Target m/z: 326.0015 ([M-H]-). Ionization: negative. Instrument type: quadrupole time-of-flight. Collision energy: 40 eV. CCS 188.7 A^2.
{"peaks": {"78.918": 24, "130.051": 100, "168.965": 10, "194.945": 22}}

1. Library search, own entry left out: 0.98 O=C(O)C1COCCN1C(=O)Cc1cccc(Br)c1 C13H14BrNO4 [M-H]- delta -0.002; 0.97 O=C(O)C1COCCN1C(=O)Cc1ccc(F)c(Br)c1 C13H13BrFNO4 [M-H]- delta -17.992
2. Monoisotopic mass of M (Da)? 327.0106
3. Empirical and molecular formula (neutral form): C13H14BrNO4
4. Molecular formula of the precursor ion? C13H13BrNO4-
5. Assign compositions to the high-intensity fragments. 194.945 C8H4BrO-, 168.965 C7H6Br-, 130.051 C5H8NO3-, 78.918 Br-
6. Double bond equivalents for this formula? 7
7. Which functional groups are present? carboxylic acid; amide; benzene ring; morpholine; aryl bromide
8. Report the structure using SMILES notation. C1(C(=O)O)COCCN1C(=O)Cc1ccccc1Br
